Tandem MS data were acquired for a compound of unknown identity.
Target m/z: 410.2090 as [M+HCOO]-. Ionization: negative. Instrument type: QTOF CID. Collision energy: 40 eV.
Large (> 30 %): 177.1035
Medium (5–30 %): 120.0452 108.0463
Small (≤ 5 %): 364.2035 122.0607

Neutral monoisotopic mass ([M+HCOO]-): 410.2090 - 44.9982 = 365.2108 Da
Mass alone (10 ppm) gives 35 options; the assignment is C22H27N3O2, error +1.3 ppm, RDBE 11.
Fragment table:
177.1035 C10H13N2O-, loss of C13H15NO3
120.0452 C7H6NO-, loss of C16H22N2O3
108.0463 C6H6NO-, loss of C17H22N2O3
Interpreted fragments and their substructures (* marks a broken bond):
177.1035 *N1CCN(c2cccc(O)c2)CC1
108.0463 *N(*)c1cccc(O)c1
Structure: O=C(NCC1CC(c2ccccc2)C1)N1CCN(c2cccc(O)c2)CC1 (C22H27N3O2).
